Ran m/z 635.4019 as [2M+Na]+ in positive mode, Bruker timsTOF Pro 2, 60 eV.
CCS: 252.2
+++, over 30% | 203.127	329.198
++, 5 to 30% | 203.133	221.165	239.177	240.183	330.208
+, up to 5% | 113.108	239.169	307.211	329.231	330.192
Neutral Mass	306.2056
Precursor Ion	C32H52N8NaO4+
Fragments	221.165 C13H21N2O+; 203.127 C9H16N4Na+; 113.108 C6H13N2+
Formula	C16H26N4O2
Groups	amide, alcohol, tertiary amine, piperazine, imidazole
Smiles	CCN1CCN(C(=O)C2(O)CCCCC2)CC1c1ncc[nH]1
Name	1-[4-ethyl-3-(1H-imidazol-2-yl)piperazine-1-carbonyl]cyclohexan-1-ol
